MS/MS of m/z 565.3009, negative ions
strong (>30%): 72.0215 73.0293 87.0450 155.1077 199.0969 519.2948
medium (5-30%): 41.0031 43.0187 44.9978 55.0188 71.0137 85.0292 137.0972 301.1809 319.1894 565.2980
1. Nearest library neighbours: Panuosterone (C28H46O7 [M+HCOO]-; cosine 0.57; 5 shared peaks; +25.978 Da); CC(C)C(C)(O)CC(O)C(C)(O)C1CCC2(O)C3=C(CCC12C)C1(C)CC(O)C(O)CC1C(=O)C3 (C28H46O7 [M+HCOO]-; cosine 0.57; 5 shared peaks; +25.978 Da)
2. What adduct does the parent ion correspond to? [M+HCOO]-
3. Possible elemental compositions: C19H42F2N6O8 (-1.0 ppm), C29H44O8 (-1.8 ppm), C26H44F3N2O3P (-2.8 ppm), C16H42FN10O6P (+3.2 ppm), C28H48ClF2O2P (-4.1 ppm); 86 CHNOPSFCl formulas within 5 ppm
4. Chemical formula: C29H44O8
5. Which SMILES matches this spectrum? C1(=O)OC(C)C(CC(O)C(C)(O)C2CCC3(O)C4=CC(=O)C5CC(O)C(O)CC5(C)C4CCC23C)C1C
6. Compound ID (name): Cyasterone
7. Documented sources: Ajuga reptans, Ajuga turkestanica and others
8. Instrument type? Orbitrap ID-X, MSn scans merged into one pseudo-MS2
9. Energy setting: NCE 20/30/40/60 merged
